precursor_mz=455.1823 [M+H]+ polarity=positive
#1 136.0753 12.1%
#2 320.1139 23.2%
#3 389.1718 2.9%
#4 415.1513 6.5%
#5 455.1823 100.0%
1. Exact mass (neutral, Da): 454.1753
2. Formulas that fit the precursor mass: C16H34Cl2F2N4O2S (+0.6 ppm), C25H22N6O3 (-0.7 ppm), C16H28ClFN6O6 (+1.6 ppm); 121 CHNOPSFCl formulas within 5 ppm
3. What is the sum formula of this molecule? C25H22N6O3
4. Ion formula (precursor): C25H23N6O3+
5. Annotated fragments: 415.1513 C22H19N6O3+; 320.1139 C17H14N5O2+; 136.0753 C8H10NO+
6. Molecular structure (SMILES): CC#CC(=O)N1CCC(n2c(=O)n(-c3ccc(Oc4ccccc4)cc3)c3c(N)ncnc32)C1
7. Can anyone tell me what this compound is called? Tirabrutinib
8. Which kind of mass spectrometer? Orbitrap ID-X
9. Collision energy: NCE 20
